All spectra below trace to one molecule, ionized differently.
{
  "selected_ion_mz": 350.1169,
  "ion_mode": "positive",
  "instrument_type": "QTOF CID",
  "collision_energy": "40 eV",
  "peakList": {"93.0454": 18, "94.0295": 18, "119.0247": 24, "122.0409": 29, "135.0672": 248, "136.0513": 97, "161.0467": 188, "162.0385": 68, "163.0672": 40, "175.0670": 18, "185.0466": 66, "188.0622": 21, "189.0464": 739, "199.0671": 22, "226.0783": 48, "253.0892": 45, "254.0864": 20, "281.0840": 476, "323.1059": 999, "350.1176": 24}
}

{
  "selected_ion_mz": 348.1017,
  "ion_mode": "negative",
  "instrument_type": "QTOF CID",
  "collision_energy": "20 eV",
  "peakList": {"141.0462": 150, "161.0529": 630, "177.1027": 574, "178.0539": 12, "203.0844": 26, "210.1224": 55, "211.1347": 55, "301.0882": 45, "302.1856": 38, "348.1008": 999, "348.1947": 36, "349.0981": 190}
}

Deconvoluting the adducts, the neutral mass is 349.1096 from 350.1169 as [M+H]+; 349.1090 from 348.1017 as [M-H]-.
formula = C17H12FN7O
fragments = from the [M+H]+ precursor, 281.0840 C15H10FN4O+; 253.0892 C14H10FN4+; 189.0464 C10H6FN2O+; 185.0466 C9H5N4O+; 163.0672 C9H8FN2+
smiles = O=C(Nc1ccc(-n2cncn2)nc1)c1cnn(-c2ccccc2F)c1
